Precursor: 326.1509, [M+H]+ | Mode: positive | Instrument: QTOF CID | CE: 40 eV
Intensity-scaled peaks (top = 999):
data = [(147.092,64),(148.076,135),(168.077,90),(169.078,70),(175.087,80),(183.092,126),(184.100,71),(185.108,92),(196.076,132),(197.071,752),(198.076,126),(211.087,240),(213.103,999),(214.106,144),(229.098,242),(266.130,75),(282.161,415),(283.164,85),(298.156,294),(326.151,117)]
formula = C18H19N3O3
fragments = 298.156 C17H20N3O2+, 282.161 C17H20N3O+, 213.103 C13H13N2O+, 211.087 C13H11N2O+, 197.071 C12H9N2O+
smiles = CN(c1ccccc1)c1ccc(C(=O)N2CCCC2C(=O)O)cn1
